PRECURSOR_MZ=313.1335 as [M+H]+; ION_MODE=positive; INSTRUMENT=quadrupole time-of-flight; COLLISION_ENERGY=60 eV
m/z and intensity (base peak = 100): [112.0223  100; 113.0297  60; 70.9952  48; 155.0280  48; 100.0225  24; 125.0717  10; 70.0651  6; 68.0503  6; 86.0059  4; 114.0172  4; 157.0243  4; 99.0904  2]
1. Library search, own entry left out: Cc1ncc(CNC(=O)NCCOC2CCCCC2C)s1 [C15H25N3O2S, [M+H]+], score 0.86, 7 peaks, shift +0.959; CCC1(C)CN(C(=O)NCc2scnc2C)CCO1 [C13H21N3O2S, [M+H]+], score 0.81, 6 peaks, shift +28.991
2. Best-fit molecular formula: C13H20N4O3S
3. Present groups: amide, methoxy, urea, piperazine, thiazole
4. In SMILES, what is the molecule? COCC(=O)N1CCN(C(=O)NCc2cnc(C)s2)CC1
5. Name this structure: 4-(2-methoxyacetyl)-N-[(2-methyl-1,3-thiazol-5-yl)methyl]piperazine-1-carboxamide
